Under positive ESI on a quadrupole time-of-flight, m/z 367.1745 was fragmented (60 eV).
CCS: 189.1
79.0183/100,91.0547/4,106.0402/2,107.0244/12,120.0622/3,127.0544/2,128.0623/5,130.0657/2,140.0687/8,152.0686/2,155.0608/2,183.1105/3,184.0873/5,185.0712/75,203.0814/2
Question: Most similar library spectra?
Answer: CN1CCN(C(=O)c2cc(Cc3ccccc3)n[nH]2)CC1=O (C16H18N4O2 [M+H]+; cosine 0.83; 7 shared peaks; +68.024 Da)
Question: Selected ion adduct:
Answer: [M+H]+
Question: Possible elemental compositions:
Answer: C17H28F2O4S (-1.1 ppm), C18H21F3N4O (+1.3 ppm), C20H22N4O3 (-5.4 ppm), C15H25F3N4OS (-7.9 ppm); 68 CHNOPSFCl formulas within 10 ppm
Question: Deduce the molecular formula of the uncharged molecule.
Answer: C18H21F3N4O
Question: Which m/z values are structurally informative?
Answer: 91.0547 = benzyl/tropylium
Question: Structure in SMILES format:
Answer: CC(N1CCN(C(=O)c2cc(Cc3ccccc3)n[nH]2)CC1)C(F)(F)F
Question: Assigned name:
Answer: 1-(3-benzyl-1H-pyrazole-5-carbonyl)-4-(1,1,1-trifluoropropan-2-yl)piperazine
